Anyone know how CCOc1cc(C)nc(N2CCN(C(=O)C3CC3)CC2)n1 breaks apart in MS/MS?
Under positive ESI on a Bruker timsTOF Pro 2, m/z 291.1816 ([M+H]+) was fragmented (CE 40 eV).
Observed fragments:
69.0335 14
70.0652 3
84.0449 2
109.0399 3
112.0761 6
126.0669 7
150.0669 4
152.0822 100
154.0966 5
178.0988 7
180.1135 23
193.1071 2
195.1246 16
223.1564 24
